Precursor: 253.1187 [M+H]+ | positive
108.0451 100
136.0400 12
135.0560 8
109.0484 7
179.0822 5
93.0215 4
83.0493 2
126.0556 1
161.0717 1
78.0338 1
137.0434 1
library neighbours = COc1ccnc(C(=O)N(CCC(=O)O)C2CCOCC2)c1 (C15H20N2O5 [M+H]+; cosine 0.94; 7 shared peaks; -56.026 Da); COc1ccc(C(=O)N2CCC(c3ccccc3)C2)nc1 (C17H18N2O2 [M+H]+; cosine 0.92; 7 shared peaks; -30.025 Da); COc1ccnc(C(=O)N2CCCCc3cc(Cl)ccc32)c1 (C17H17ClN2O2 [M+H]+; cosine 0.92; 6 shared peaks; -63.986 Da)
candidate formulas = C12H16N2O4 (+1.7 ppm), C12H19ClF2O (+8.6 ppm), C11H19F2O2P (+9.3 ppm); 15 CHNOPSFCl formulas within 10 ppm
formula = C12H16N2O4
fragments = 179.0822 C9H11N2O2+, 136.0400 C7H6NO2+, 135.0560 C7H7N2O+, 108.0451 C6H6NO+, 93.0215 C5H3NO+
name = 3-[(4-methoxypyridin-2-yl)formamido]-2-methylbutanoic acid
smiles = COc1ccnc(C(=O)NC(C)C(C)C(=O)O)c1
instrument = Bruker timsTOF Pro 2
collision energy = 40 eV
ccs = 156.1
